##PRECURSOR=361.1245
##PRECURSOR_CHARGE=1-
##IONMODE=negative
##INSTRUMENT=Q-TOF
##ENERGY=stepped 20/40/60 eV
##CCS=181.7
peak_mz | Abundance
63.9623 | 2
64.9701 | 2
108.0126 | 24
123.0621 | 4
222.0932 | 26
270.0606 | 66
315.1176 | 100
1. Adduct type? [M+HCOO]-
2. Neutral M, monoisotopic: 316.1257
3. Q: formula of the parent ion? C15H22FN2O5S-
4. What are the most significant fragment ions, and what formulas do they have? 315.1176 C14H20FN2O3S-; 270.0606 C12H13FNO3S-; 108.0126 C2H6NO2S-
5. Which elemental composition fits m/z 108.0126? C2H6NO2S-
6. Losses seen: CH2O2 (formic acid from the adduct) to 315.1176
7. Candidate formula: C14H21FN2O3S
8. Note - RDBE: 5
9. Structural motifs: amide, sulfonamide, benzene ring, aryl fluoride
10. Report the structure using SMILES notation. Cc1cc(CCNC(=O)CCS(=O)(=O)N(C)C)ccc1F
